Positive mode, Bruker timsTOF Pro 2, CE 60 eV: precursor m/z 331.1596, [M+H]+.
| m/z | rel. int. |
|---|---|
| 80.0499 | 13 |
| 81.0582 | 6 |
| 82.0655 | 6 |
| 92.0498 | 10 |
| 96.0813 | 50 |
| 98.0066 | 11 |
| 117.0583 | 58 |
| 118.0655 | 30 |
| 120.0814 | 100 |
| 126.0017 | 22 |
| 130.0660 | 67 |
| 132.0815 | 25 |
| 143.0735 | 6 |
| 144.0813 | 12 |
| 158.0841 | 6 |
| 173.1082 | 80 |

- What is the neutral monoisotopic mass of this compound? 330.1514
- Any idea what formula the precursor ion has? C17H23N4OS+
- Assign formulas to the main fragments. 173.1082 C11H13N2+; 132.0815 C9H10N+; 130.0660 C9H8N+; 126.0017 C5H4NOS+; 120.0814 C8H10N+; 118.0655 C8H8N+; 117.0583 C8H7N+; 96.0813 C6H10N+
- How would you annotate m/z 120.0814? C8H10N+
- Loss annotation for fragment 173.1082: C6H10N2OS
- What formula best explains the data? C17H22N4OS
- Index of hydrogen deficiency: 9
- Structural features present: tertiary amine, urea, pyridine, pyrrolidine, thiophene
- Give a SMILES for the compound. CN(CC1CCN(C)C1c1cccnc1)C(=O)Nc1ccsc1
